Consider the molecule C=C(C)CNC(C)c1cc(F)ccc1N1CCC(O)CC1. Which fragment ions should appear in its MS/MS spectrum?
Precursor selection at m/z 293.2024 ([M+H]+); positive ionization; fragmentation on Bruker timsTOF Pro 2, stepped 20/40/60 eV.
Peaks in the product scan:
strong (>30%): 204.1192 222.1299
medium (5-30%): 135.0486 136.0561 148.0565 150.0719 162.0721 178.1034
weak (<5%): 109.0453 161.0643 174.0722 176.0875 188.0882 189.0953 202.1035
